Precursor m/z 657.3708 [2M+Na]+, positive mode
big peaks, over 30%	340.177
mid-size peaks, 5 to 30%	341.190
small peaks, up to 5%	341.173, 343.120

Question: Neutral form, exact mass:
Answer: 317.1903
Question: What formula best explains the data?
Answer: C18H24FN3O
Question: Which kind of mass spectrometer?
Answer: Bruker timsTOF Pro 2
Question: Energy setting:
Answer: 20/40/60 eV combined
Question: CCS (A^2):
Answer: 247.8
